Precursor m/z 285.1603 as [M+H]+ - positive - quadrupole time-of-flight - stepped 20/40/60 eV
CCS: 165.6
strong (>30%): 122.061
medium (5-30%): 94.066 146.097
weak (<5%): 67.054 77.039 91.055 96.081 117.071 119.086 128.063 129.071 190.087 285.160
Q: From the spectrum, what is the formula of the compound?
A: C17H20N2O2
Q: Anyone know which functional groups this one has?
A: amide; alcohol; benzene ring
Q: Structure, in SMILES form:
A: Cc1ccc(C(=O)N2CCc3ccccc3C2CO)n1C
